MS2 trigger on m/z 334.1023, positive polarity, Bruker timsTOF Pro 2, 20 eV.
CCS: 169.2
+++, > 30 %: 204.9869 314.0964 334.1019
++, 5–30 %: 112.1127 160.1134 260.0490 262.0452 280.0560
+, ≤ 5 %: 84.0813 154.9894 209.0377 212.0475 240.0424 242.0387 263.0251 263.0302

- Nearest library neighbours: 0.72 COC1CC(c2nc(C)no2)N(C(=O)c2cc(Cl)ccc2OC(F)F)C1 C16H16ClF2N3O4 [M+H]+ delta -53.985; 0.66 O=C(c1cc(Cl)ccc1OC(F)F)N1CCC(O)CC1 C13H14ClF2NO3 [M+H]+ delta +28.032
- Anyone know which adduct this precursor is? [M+H]+
- Uncharged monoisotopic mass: 333.0943
- Formulas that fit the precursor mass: C15H18ClF2NO3 (+2.1 ppm), C17H17FNO3P (+6.1 ppm), C8H12F5N7O2 (-6.7 ppm), C14H20ClNO6 (-8.7 ppm); 71 CHNOPSFCl formulas within 10 ppm
- What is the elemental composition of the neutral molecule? C15H18ClF2NO3
- What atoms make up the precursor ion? C15H19ClF2NO3+
- Predicted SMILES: CCC1CN(C(=O)c2cc(Cl)ccc2OC(F)F)CCCO1
